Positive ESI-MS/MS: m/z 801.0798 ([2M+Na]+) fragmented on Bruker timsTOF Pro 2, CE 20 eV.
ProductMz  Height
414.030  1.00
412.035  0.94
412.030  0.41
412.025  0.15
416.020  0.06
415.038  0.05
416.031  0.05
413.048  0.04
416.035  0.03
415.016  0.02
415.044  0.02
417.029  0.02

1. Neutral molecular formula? C17H13Cl2N5O2
